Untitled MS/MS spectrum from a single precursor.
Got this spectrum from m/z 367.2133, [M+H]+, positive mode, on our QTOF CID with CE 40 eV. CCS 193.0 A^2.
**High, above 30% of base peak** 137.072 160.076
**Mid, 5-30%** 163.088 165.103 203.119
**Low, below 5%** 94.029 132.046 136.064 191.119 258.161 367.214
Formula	C21H26N4O2
Smiles	C(C)Oc1cccc(N2CCN(CCCc3nc4ccccc4o3)CC2)n1
